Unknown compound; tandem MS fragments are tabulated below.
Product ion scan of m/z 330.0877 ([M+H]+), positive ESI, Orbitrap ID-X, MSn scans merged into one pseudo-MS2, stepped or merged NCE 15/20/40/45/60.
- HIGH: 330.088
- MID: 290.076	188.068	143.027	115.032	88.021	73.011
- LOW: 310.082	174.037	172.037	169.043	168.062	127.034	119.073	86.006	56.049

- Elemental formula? C14H14F3N3OS
- Assigned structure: O=C1CSC(N2CCN(c3cccc(C(F)(F)F)c3)CC2)=N1
